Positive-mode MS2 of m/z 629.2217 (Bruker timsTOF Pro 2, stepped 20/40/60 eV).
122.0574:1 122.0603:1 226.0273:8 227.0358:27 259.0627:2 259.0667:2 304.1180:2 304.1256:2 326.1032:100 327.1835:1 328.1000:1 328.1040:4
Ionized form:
[2M+Na]+
Mass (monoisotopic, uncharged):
303.1154
Which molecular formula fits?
C14H17N5OS
Give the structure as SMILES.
CC(Sc1nnc2n(C)c3ccccc3n12)C(=O)N(C)C
